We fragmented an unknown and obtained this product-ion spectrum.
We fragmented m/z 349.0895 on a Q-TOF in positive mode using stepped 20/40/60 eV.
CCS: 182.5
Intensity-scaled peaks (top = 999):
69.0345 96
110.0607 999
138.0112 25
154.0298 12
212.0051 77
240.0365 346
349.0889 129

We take [M+H]+, so the intact neutral weighs 349.0895 - 1.0073 = 348.0822 Da.
115 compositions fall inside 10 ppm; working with C16H17ClN4OS (+3.1 ppm; RDBE 10).
Main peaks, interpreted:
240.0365 C10H11ClN3S+, loss of C6H7NO
212.0051 C8H7ClN3S+, loss of C8H11NO
110.0607 C6H8NO+, loss of C10H10ClN3S
The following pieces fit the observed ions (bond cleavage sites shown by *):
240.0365 *Sc1nnc(-c2cccc(Cl)c2)n1CC
212.0051 *Sc1nnc(-c2cccc(Cl)c2)n1*
110.0607 *Cc1nc(C)oc1C
Conclusion: 3-(3-chlorophenyl)-5-{[(2,5-dimethyl-1,3-oxazol-4-yl)methyl]sulfanyl}-4-ethyl-4H-1,2,4-triazole, C16H17ClN4OS, CCn1c(SCc2nc(C)oc2C)nnc1-c1cccc(Cl)c1.
